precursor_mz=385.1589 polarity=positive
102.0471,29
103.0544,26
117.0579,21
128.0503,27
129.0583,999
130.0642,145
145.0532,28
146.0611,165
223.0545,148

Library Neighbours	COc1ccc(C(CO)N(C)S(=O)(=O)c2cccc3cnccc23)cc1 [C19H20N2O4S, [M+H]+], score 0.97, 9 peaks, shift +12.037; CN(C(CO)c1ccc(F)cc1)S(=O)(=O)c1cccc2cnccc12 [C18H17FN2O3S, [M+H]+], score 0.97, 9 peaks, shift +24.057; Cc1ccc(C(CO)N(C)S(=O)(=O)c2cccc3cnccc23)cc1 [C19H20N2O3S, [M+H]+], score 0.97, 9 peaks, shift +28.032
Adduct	[M+H]+
Candidate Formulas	C18H31ClF2S2 (-2.0 ppm), C21H24N2O3S (+2.2 ppm), C9H24F4N8S2 (+3.8 ppm), C23H25ClO3 (+6.3 ppm), C17H20N8OS (+9.2 ppm); 112 CHNOPSFCl formulas within 10 ppm
Formula	C21H24N2O3S
Fragments	146.0611 C9H8NO+; 129.0583 C9H7N+
Smiles	CC(C)c1ccc(C(CO)N(C)S(=O)(=O)c2cccc3cnccc23)cc1
Name	N-{2-hydroxy-1-[4-(propan-2-yl)phenyl]ethyl}-N-methylisoquinoline-5-sulfonamide
Instrument	Bruker timsTOF Pro 2
Collision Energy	60 eV
Ccs	196.3
